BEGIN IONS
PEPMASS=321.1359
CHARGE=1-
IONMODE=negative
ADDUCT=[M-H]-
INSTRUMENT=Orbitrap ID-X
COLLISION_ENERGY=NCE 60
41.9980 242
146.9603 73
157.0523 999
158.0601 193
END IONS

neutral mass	322.1430
candidate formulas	C9H20FN8O2P (+0.3 ppm), C11H23F4N2O2P (-0.5 ppm), C18H18N4O2 (+0.6 ppm), C14H23FO7 (+1.2 ppm), C7H21ClF2N8O2 (-3.8 ppm); 20 CHNOPSFCl formulas within 5 ppm
formula	C18H18N4O2
fragments	41.9980 CNO-
smiles	O=C(Cn1cc(-c2ccccc2)ncc1=O)NCCn1cccc1
